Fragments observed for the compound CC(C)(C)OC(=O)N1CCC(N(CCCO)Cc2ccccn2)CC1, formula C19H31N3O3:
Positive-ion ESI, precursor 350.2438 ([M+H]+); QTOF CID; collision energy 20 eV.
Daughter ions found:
250.192   1000 "C14H24N3O+" | 350.245   491 "C19H32N3O3+" | 294.181   198 "C15H24N3O3+" | 167.119   177 "C9H15N2O+"
Ion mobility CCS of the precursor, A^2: 190.8
